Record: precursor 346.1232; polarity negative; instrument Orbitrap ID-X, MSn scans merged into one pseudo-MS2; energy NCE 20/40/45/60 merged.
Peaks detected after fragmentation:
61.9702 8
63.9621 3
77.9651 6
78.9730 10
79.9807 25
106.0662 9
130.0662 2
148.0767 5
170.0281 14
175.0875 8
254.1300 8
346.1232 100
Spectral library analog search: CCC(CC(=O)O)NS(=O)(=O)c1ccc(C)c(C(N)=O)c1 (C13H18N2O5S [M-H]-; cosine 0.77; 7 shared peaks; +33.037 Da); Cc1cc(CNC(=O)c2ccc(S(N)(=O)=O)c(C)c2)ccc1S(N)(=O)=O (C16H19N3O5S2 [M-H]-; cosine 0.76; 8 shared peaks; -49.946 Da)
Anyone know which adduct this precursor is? [M-H]-
Formula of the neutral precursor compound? C17H21N3O3S
Connectivity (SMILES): Cc1c(C(=O)N2CCCC2c2cccn2C)cccc1S(N)(=O)=O
